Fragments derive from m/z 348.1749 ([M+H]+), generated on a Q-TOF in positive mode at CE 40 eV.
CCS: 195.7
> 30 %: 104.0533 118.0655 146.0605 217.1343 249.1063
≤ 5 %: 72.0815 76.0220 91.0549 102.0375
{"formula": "C18H25N3O2S", "smiles": "CN(C(=O)CNc1ccc(CC(=O)N2CCSCC2)cc1)C1CC1"}
